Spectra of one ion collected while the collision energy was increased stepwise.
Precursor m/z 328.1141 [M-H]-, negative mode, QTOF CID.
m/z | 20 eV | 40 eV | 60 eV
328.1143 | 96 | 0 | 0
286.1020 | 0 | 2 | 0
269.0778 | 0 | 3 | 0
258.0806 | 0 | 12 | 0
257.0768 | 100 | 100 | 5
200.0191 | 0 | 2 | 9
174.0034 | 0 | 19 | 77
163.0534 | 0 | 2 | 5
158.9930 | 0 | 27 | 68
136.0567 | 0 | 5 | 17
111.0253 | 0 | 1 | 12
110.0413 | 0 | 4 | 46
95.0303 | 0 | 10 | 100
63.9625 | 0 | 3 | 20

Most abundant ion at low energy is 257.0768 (C11H14FN2O2S-); at high energy it is 95.0303 (C6H4F-).
1. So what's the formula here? C14H20FN3O3S
2. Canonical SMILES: NC(=O)CCN1CCC(NS(=O)(=O)c2ccc(F)cc2)CC1
3. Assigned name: 3-[4-(4-fluorobenzenesulfonamido)piperidin-1-yl]propanamide
